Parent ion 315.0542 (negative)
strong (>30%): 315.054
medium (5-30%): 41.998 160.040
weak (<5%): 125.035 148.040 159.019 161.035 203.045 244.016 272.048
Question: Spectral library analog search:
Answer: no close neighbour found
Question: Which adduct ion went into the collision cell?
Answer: [M-H]-
Question: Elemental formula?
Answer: C16H13ClN2O3
Question: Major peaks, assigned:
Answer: 272.048 C15H11ClNO2-; 41.998 CNO-
Question: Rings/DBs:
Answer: 11
Question: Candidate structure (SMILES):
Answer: O=C(Nc1ccc2c(c1)C(=O)NCCO2)c1cccc(Cl)c1
Question: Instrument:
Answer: Orbitrap ID-X
Question: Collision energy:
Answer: stepped or merged NCE 20/45/60
